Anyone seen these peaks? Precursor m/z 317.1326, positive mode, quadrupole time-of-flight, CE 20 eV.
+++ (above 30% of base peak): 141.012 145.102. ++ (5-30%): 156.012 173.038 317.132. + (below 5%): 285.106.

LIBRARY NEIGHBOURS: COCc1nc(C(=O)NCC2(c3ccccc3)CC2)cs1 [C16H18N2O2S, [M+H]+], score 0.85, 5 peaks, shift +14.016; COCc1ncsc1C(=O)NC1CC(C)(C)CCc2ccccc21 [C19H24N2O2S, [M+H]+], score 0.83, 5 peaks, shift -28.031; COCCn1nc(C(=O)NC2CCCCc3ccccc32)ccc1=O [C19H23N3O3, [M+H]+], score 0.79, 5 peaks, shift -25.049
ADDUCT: [M+H]+
FORMULA: C17H20N2O2S
FRAGMENTS: 156.012 C6H6NO2S+; 145.102 C11H13+; 141.012 C5H5N2OS+
GROUPS: amide; methoxy; benzene ring; thiazole
SMILES: COCc1ncsc1C(=O)NC1CC(C)(C)c2ccccc21
